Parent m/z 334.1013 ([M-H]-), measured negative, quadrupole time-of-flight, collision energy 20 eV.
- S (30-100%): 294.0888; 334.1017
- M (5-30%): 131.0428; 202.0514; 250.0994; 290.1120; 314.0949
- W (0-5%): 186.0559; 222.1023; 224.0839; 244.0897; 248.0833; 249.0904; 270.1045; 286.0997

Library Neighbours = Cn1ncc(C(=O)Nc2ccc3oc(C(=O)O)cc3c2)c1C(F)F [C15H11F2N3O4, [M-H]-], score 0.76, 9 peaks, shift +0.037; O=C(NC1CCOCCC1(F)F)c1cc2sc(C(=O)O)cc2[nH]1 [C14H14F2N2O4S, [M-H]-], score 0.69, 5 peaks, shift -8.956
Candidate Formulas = C11H21N5O3S2 (0.0 ppm), C16H15F2N3O3 (+1.3 ppm), C19H17N3OS (-2.0 ppm), C10H18ClN7O4 (-6.9 ppm), C13H25Cl2F2NS (+9.8 ppm); 70 CHNOPSFCl formulas within 10 ppm
Formula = C16H15F2N3O3
Fragments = 314.0949 C16H13FN3O3-; 294.0888 C16H12N3O3-; 290.1120 C15H14F2N3O-; 202.0514 C11H8NO3-; 131.0428 C5H5F2N2-
Smiles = Cn1ncc(C(=O)Nc2ccc(C3CC3C(=O)O)cc2)c1C(F)F
